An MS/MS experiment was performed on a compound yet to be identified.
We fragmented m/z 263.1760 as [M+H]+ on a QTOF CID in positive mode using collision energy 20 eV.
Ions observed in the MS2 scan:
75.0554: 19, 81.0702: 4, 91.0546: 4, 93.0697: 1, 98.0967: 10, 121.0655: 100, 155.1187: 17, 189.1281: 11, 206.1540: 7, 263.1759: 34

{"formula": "C15H22N2O2", "groups": "amide, methoxy, primary amine, benzene ring", "smiles": "COc1ccccc1C1(CNC(=O)CN)CCCC1"}
